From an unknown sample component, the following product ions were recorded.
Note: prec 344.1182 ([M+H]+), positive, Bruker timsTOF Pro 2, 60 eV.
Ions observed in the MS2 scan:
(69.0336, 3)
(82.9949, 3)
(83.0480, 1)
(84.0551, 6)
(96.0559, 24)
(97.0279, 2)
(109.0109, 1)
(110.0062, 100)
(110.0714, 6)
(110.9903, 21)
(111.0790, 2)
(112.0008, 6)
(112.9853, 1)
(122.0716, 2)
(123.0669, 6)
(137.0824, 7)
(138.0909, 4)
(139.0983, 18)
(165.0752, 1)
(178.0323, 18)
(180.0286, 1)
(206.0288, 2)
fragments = 178.0323 C9H8NOS+; 139.0983 C6H11N4+; 137.0824 C6H9N4+; 96.0559 C4H6N3+; 84.0551 C3H6N3+
formula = C16H17N5O2S
rdbe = 11
smiles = C(=O)(Cc1nc(-c2ccsc2)oc1C)N1CCn2c(C)nnc2C1
